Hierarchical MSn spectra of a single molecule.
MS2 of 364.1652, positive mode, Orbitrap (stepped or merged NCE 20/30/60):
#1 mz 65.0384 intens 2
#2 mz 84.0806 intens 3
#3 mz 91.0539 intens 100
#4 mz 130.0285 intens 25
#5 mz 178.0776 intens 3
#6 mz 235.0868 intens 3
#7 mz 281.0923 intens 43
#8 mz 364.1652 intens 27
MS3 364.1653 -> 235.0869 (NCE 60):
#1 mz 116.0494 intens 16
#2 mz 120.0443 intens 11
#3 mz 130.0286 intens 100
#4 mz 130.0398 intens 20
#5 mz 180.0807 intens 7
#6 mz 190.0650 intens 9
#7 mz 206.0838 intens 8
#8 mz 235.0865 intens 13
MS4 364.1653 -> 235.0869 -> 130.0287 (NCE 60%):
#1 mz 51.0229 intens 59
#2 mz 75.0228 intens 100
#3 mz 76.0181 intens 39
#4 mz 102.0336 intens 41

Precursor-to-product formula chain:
C21H22N3O3+ -(C6H11NO2)-> C15H11N2O+ -(C7H7N)-> C8H4NO+
Adduct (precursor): [M+H]+. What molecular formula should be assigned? C21H21N3O3. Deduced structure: CN(C(=O)c1nn(Cc2ccccc2)c(=O)c2ccccc12)C1CCOC1.
